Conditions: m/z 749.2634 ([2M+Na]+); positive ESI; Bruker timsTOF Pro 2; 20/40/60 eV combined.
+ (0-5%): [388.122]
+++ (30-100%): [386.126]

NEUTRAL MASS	363.1365
FORMULA	C16H21N5O3S
